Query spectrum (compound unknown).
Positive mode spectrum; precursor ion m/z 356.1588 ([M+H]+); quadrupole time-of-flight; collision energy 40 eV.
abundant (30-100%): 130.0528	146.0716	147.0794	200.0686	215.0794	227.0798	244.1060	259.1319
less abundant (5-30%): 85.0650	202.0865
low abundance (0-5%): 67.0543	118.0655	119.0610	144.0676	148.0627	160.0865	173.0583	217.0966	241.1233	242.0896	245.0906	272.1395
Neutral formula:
C17H20F3N3O2
Structure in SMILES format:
FC(F)(F)CCc1ccc(NCc2noc(C3CCOCC3)n2)cc1
